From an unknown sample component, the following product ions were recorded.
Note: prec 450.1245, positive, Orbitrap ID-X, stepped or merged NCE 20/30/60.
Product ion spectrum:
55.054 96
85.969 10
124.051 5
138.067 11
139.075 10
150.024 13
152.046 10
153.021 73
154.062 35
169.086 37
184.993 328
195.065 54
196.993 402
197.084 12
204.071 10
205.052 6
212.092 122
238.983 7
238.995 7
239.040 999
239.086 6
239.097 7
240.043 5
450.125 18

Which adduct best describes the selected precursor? [M+H]+. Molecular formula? C21H24ClN3O4S. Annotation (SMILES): C(=O)(NC(=S)Nc1cccc(Cl)c1N1CCCC1)c1cc(OC)c(OC)c(OC)c1.
